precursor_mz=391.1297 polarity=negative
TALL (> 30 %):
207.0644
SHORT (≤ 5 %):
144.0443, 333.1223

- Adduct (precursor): [M-H]-
- Possible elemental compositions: C22H20N2O5 (-0.6 ppm), C18H16F4N6 (-0.7 ppm), C23H21FN2OS (+2.8 ppm), C12H29N2O8PS (-3.2 ppm), C20H25O6P (-4.8 ppm); 76 CHNOPSFCl formulas within 5 ppm
- Give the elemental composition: C22H20N2O5
- How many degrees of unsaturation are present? 14
- Compound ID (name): 2-[(5-hydroxy-2,2-dimethyl-4-oxo-3,4-dihydro-2H-chromen-7-yl)oxy]-N-(5-quinolinyl)acetamide
- Propose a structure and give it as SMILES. c12c(O)cc(OCC(=O)Nc3cccc4ncccc34)cc1OC(C)(C)CC2=O
- Instrument: Orbitrap ID-X
- Collision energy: NCE 30
